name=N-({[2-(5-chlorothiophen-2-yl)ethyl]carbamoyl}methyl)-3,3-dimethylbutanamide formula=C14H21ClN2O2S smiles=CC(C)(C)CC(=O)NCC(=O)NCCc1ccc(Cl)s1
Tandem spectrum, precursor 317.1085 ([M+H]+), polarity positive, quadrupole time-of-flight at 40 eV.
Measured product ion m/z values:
**W (0-5%)** 183.060 128.107 109.011 71.085
**M (5-30%)** 162.014 126.038 110.019 99.081
**S (30-100%)** 144.988
CCS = 176.9
